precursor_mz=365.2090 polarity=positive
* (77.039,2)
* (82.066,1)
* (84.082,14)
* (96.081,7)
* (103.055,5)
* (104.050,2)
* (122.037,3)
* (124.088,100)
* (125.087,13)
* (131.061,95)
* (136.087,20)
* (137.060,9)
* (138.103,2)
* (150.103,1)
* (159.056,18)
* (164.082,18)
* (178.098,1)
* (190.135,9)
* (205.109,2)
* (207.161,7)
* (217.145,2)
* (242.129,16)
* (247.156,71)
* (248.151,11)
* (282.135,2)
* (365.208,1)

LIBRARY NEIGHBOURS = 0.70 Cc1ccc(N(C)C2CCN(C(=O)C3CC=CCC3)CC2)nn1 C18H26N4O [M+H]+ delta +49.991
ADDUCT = [M+H]+
NEUTRAL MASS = 364.2012
FORMULA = C20H24N6O
FRAGMENTS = 247.156 C13H19N4O+; 131.061 C8H7N2+; 124.088 C6H10N3+
SMILES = O=C(Cn1cc2ccccc2n1)N1CCCCC1c1nnc2n1CCCC2
INSTRUMENT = Bruker timsTOF Pro 2
COLLISION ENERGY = 40 eV
CCS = 186.8
